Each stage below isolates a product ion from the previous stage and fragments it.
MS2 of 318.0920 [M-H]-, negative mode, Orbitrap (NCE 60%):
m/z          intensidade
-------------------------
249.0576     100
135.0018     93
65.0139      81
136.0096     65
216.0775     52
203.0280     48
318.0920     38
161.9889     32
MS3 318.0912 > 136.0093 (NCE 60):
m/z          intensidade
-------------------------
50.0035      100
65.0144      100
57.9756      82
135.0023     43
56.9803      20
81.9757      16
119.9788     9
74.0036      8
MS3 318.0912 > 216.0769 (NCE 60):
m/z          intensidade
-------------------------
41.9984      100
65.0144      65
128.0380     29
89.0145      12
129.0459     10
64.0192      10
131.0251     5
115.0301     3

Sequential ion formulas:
C15H16N3O3S- -(C9H12NO3)-> C6H4N2S-
{"formula": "C15H17N3O3S", "smiles": "Cc1c(C(=O)N2CCOCC2)sc(NC(=O)C2CC2)c1C#N", "name": "N-[3-cyano-4-methyl-5-(morpholin-4-ylcarbonyl)thien-2-yl]cyclopropanecarboxamide"}
